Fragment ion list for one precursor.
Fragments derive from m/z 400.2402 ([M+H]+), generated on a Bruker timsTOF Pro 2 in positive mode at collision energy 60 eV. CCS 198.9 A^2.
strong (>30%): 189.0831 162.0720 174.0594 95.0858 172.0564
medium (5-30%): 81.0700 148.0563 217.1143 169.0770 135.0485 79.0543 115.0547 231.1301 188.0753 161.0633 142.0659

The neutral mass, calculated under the [M+H]+ assumption, is 400.2402 - 1.0073 = 399.2329 Da.
Entry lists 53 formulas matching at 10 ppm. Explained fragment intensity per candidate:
C16H30FN9S +0.1 ppm, 87%
C23H30FN3O2 +1.8 ppm, 98%
C21H35FNO3P -2.3 ppm, 70%
C16H27F2N9O +5.7 ppm, 87%
C18H28F3N7 -7.3 ppm, 87%
Formula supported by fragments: C23H30FN3O2, +1.8 ppm, RDBE 10.
Main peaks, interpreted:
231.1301 C14H16FN2+, loss of C9H15NO2
217.1143 C13H14FN2+, loss of C10H17NO2
189.0831 C11H10FN2+, loss of C12H21NO2
188.0753 C11H9FN2+, loss of C12H22NO2
174.0594 C10H7FN2+, loss of C13H24NO2
172.0564 C11H7FN+, loss of C12H24N2O2
95.0858 C7H11+, loss of C16H20FN3O2
81.0700 C6H9+, loss of C17H22FN3O2
79.0543 C6H7+, loss of C17H24FN3O2
Cleavage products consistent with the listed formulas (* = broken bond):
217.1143 *c1cnn(-c2ccc(F)cc2)c1CC(*)(C)C
189.0831 *Cc1cnn(-c2ccc(F)cc2)c1C*
188.0753 *Cc1cnn(-c2ccc(F)cc2)c1C*
95.0858 *CC1CCCCC1*
Note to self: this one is CC1(C)Cc2c(cnn2-c2ccc(F)cc2)CN(C(=O)CC2CCCCC2O)C1, C23H30FN3O2.
